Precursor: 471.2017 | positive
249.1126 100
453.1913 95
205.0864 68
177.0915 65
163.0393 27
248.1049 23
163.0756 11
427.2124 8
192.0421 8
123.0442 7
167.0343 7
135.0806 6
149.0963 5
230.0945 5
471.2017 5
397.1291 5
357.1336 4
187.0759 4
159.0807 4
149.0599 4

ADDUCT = [M+H]+
NEUTRAL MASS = 470.1941
FORMULA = C26H30O8
CLASS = Isocoumarins and derivatives
SMILES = CCCCCc1cc2cc(O)cc(Oc3c(O)cc(O)c(C(=O)O)c3CCCCC)c2c(=O)o1
INSTRUMENT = Orbitrap ID-X
COLLISION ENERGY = NCE 30%
